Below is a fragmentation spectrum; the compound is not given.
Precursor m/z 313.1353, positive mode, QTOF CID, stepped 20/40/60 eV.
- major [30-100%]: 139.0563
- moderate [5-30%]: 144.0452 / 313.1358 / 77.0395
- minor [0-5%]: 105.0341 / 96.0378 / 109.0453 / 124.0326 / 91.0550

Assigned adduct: [M+H]+. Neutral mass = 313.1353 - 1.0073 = 312.1280 Da.
Within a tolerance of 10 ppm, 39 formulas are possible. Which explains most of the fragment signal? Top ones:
C11H17FN8S -0.2 ppm, 100%
C15H18F2N2O3 -1.7 ppm, 100%
C18H17FN2O2 +2.0 ppm, 100%
C8H15F3N8O2 +3.3 ppm, 100%
C13H18ClFN6 +4.7 ppm, 100%
NOTE: C18H17FN2O2 and C11H17FN8S tie on coverage -> reporting C18H17FN2O2 (+2.0 ppm, RDBE 11)
Fragment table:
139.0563 C8H8FO+, loss of C10H10N2O
96.0378 C6H5F+, loss of C12H13N2O2
Bond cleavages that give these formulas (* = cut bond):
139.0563 *Cc1ccc(OC)c(F)c1
96.0378 *c1ccc(*)c(F)c1
Answer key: N-[(3-fluoro-4-methoxyphenyl)methyl]-N-methyl-1H-indole-3-carboxamide (C18H17FN2O2); SMILES COc1ccc(CN(C)C(=O)c2c[nH]c3ccccc23)cc1F
